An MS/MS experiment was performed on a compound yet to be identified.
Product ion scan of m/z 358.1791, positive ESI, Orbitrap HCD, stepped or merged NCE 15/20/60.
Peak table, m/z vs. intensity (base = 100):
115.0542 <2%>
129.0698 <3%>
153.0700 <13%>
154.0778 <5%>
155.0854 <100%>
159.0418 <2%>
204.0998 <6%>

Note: [M+H]+ assumed; M = 358.1791 - 1.0073 = 357.1718 Da.
Mass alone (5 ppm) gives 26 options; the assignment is C22H22F3N, error +3.9 ppm, RDBE 11.
Formulas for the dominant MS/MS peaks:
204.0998 C10H13F3N+, loss of C12H10
155.0854 C12H11+, loss of C10H12F3N
154.0778 C12H10+, loss of C10H13F3N
153.0700 C12H9+, loss of C10H14F3N
Structural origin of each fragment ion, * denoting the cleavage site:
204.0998 *NCCCc1cccc(C(F)(F)F)c1
155.0854 *C(C)c1cccc2ccccc12
154.0778 *C(C)c1cccc2ccccc12
153.0700 *C(C)c1cccc2ccccc12
Is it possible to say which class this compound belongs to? Benzenoids / Naphthalenes
Hit: Cinacalcet, C22H22F3N, C(C)(NCCCc1cccc(C(F)(F)F)c1)c1cccc2ccccc12
